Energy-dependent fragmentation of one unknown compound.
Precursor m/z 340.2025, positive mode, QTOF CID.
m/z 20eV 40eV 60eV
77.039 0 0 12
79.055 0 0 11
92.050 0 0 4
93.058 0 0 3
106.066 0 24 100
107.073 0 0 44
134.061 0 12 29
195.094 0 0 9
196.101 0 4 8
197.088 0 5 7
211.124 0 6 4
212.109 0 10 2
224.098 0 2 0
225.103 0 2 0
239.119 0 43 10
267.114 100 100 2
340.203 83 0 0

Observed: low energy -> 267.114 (C16H15N2O2+) base peak; high energy -> 106.066 (C7H8N+) base peak.
Adduct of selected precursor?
[M+H]+
MS2 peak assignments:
267.114 C16H15N2O2+, 239.119 C15H15N2O+, 134.061 C8H8NO+, 107.073 C7H9N+, 106.066 C7H8N+, 77.039 C6H5+
From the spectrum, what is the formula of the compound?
C20H25N3O2
Enter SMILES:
c1(C)ccc(NC(=O)Cc2ccc(C)nc2)cc1C(=O)N(C)C(C)C
